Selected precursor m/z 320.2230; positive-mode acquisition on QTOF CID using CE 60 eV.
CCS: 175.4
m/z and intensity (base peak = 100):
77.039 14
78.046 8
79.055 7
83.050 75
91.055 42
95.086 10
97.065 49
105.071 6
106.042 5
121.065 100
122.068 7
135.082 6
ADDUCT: [M+H]+
DIAGNOSTIC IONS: 91.055 = benzyl/tropylium, 77.039 = phenyl
FORMULA: C19H29NO3
RDBE: 6
SMILES: C1COCCC1C(C)C(=O)NC(C)(C)Cc1cccc(OC)c1
